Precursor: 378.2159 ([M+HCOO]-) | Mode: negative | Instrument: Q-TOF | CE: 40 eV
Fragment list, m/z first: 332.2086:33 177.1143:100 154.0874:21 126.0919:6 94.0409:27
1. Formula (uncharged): C17H27N5O2
2. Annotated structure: CC(NC(=O)C(C)(C)C)C(=O)N1CCC(Nc2cccnn2)CC1
